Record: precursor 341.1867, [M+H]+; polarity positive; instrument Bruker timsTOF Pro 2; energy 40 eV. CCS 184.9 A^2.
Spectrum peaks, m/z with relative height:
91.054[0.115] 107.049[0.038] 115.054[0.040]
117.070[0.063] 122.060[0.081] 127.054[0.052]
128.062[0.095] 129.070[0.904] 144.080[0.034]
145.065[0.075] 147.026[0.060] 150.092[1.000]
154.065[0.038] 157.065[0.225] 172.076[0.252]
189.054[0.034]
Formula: C20H24N2O3
Smiles: CCn1c(C)cc(C(=O)N2CC(C(=O)O)C(c3ccccc3)C2)c1C
